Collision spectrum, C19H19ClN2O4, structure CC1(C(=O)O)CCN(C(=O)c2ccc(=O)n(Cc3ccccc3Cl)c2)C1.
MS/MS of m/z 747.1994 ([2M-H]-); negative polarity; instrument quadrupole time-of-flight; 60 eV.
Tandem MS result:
mz,intensity,formula
373.096,100,C19H18ClN2O4-
218.038,13,C12H9ClNO-
293.129,11,C18H17N2O2-
343.085,8,C18H16ClN2O3-
216.022,8,C12H7ClNO-
261.043,7,C13H10ClN2O2-
182.061,3,C12H8NO-
Collision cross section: 256.6
